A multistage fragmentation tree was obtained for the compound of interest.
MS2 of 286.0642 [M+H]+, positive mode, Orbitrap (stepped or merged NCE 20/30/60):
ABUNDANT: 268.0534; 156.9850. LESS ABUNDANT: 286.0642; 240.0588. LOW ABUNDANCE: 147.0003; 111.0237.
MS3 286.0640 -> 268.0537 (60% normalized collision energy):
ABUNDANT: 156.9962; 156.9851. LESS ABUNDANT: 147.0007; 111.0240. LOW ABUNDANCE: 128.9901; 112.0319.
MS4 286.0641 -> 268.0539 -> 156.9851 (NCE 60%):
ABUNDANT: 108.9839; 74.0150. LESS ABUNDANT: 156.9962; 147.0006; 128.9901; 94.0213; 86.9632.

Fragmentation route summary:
C13H14ClFNO3+ -(H2O)-> C13H12ClFNO2+ -(C6H9NO)-> C7H3ClFO+
Formula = C13H13ClFNO3
Smiles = O=C(O)C1CCCN(C(=O)c2cc(Cl)ccc2F)C1
